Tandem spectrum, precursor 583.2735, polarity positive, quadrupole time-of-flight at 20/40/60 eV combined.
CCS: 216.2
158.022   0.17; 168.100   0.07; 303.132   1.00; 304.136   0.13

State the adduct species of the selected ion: [2M+Na]+. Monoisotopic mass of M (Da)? 280.1423. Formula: C14H20N2O4. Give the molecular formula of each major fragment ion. 303.132 C14H20N2NaO4+, 168.100 C7H15NNaO2+, 158.022 C7H5NNaO2+. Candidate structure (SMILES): COCC1CC(OC)CN1C(=O)c1ccc(C)[nH]c1=O. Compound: 3-[(2S,4S)-4-methoxy-2-(methoxymethyl)pyrrolidine-1-carbonyl]-6-methyl-1,2-dihydropyridin-2-one.
